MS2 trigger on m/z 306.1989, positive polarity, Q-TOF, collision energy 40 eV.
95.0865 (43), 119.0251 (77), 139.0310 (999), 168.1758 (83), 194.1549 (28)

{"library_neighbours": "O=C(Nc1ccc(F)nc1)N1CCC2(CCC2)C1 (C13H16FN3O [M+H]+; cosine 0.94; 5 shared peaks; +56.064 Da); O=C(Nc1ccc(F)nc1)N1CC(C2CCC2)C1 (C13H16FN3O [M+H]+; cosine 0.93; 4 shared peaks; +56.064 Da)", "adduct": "[M+H]+", "candidate_formulas": "C16H29ClFNO (-1.8 ppm), C19H28ClN (+2.0 ppm), C17H24FN3O (+4.2 ppm), C20H23N3 (+7.9 ppm), C16H32ClNS (-9.1 ppm); 13 CHNOPSFCl formulas within 10 ppm", "formula": "C17H24FN3O", "fragments": "168.1758 C11H22N+; 139.0310 C6H4FN2O+; 119.0251 C6H3N2O+", "rdbe": "7", "smiles": "C1CCCC2(C1)CN(C(=O)Nc1ccc(F)nc1)CCC2C"}
